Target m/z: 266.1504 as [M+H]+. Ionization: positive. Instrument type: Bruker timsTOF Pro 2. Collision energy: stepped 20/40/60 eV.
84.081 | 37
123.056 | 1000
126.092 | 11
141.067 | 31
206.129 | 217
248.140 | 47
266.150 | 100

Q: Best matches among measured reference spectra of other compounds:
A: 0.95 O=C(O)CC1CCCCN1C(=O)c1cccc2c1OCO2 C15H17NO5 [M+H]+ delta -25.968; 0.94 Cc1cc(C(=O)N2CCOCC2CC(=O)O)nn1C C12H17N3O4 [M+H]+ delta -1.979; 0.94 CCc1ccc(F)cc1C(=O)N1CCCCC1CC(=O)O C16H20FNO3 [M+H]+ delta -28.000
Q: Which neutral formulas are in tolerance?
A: C13H19N3O3 (+1.8 ppm), C12H24ClNO3 (-5.1 ppm), C11H16FN7 (-7.5 ppm), C13H22ClF2N (+8.4 ppm); 10 CHNOPSFCl formulas within 10 ppm
Q: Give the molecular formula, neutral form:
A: C13H19N3O3
Q: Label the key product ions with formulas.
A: 248.140 C13H18N3O2+, 206.129 C11H16N3O+, 123.056 C6H7N2O+
Q: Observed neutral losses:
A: H2O (water) to 248.140, C2H4O2 (acetic acid) to 206.129
Q: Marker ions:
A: 84.081 = tetrahydropyridinium (piperidine type)
Q: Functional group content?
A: carboxylic acid, amide, piperidine, pyrazole
Q: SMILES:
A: Cc1cc(C(=O)N2CCCCC2CC(=O)O)nn1C
Q: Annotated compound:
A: 2-[1-(1,5-dimethyl-1H-pyrazole-3-carbonyl)piperidin-2-yl]acetic acid
